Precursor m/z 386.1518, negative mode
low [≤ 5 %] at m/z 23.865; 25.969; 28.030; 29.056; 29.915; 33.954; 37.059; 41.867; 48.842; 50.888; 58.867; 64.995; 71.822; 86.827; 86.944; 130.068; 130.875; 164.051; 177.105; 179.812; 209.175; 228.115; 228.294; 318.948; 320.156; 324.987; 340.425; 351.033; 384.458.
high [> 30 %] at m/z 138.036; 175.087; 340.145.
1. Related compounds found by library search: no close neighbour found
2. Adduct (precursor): [M+HCOO]-
3. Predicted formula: C19H20FN3O2
4. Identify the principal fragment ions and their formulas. 340.145 C19H19FN3O2-; 175.087 C10H11N2O-; 138.036 C7H5FNO-
5. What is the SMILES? Cc1nc(C2CC2)ccc1C(=O)NCCNC(=O)c1ccc(F)cc1
6. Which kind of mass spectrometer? Bruker timsTOF Pro 2
7. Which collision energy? 40 eV
8. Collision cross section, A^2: 265.6
